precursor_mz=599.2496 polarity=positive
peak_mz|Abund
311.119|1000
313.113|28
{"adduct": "[2M+Na]+", "formula": "C16H20N2OS", "instrument": "Bruker timsTOF Pro 2", "collision_energy": "20 eV", "ccs": "248.6"}
